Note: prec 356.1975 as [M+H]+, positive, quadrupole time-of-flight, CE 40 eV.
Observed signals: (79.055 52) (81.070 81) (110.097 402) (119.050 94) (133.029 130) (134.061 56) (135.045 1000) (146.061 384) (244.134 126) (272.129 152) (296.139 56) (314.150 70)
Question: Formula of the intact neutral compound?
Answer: C20H25N3O3
Question: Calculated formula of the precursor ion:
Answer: C20H26N3O3+
Question: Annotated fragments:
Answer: 314.150 C17H20N3O3+; 244.134 C15H18NO2+; 146.061 C9H8NO+; 135.045 C8H7O2+; 133.029 C8H5O2+; 119.050 C8H7O+; 110.097 C7H12N+; 81.070 C6H9+
Question: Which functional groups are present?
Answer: carboxylic acid; tertiary amine; benzene ring; pyrrolidine
Question: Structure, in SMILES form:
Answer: CC(C)c1noc(C23CCCC2CN(Cc2ccccc2C(=O)O)C3)n1
